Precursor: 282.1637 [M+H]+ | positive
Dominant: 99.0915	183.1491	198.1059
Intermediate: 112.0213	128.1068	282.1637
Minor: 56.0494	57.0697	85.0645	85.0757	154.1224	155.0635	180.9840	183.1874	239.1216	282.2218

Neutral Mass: 281.1562
Formula: C14H23N3OS
Fragments: 198.1059 C9H16N3S+; 183.1491 C10H19N2O+; 99.0915 C5H11N2+
Groups: amide; tertiary amine; piperazine; thiazole
Smiles: CCCCC(=O)N1CCN(Cc2nc(C)cs2)CC1
Instrument: Orbitrap ID-X
Collision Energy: 30% (normalized)
